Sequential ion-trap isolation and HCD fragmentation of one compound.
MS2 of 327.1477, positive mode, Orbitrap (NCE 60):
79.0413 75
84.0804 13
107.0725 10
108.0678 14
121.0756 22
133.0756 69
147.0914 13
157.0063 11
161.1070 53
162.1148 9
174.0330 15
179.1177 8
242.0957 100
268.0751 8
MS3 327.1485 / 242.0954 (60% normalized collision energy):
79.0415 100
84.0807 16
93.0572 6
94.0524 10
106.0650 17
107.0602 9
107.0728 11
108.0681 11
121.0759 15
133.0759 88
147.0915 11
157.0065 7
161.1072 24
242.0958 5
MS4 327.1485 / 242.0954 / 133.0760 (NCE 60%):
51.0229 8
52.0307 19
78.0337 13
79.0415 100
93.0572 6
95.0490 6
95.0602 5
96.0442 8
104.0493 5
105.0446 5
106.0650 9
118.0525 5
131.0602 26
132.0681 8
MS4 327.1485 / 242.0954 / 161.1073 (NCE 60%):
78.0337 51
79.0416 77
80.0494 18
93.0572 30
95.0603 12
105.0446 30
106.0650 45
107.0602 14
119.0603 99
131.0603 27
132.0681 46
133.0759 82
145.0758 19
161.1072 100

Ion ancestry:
C14H23N4O3S+, minus C4H7NO gives C10H16N3O2S+, minus C2H7NO2S gives C8H9N2+
C14H23N4O3S+, minus C4H7NO gives C10H16N3O2S+, minus H3NO2S gives C10H13N2+
What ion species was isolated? [M+H]+. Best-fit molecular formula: C14H22N4O3S. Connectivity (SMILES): CC(C)NC(=O)NS(=O)(=O)c1cnccc1N1CCCCC1. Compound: 3-({[(isopropylamino)carbonyl]amino}sulfonyl)-4-(1-piperidinyl)pyridine.
